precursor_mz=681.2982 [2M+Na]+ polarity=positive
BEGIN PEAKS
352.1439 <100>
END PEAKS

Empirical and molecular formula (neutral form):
C18H20FN3O2
Instrument:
Bruker timsTOF Pro 2
CE:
stepped 20/40/60 eV
Collision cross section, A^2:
248.8
